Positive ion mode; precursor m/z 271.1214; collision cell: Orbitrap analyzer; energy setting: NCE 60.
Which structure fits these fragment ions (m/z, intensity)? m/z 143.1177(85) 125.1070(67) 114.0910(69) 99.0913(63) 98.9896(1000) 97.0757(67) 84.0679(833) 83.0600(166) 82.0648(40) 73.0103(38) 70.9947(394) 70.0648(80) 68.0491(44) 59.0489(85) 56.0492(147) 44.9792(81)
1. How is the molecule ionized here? [M+H]+
2. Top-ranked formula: C11H18N4O2S
3. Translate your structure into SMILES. Cc1nnsc1C(=O)N1CCN(CC(C)O)CC1
